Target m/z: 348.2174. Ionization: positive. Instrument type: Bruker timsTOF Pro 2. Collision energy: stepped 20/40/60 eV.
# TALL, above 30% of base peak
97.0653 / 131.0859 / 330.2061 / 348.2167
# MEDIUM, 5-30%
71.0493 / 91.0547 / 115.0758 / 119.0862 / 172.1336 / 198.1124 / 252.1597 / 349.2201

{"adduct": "[M+H]+", "neutral_mass": "347.2097", "neutral_losses": "H2O (water) to 330.2061", "formula": "C20H29NO4", "groups": "amide, alcohol, benzene ring, morpholine", "smiles": "c1cc(C)ccc1C(C)C(O)C(=O)N1CC(C)OC2(CCOC2C)C1"}
